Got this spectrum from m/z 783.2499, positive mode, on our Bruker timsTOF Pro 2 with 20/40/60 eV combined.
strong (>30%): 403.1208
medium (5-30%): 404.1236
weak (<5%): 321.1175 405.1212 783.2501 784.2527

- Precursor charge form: [2M+Na]+
- Which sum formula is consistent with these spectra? C20H20N4O2S
